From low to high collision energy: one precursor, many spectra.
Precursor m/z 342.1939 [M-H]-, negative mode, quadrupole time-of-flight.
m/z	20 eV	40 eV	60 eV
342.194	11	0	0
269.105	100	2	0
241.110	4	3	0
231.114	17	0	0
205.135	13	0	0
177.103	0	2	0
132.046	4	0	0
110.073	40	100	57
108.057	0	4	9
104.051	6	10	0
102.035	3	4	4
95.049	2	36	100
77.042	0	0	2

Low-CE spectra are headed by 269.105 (C14H13N4O2-); high-CE spectra are headed by 95.049 (C6H7O-).
Question: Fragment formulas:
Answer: 269.105 C14H13N4O2-, 231.114 C13H15N2O2-, 205.135 C12H17N2O-, 110.073 C5H8N3-, 95.049 C6H7O-
Question: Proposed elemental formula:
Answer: C18H25N5O2
Question: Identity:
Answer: 2-{[(1,3-dimethyl-1H-pyrazol-5-yl)carbamoyl]amino}-N,N-diethyl-2-phenylacetamide
Question: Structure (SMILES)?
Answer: CCN(CC)C(=O)C(NC(=O)Nc1cc(C)nn1C)c1ccccc1
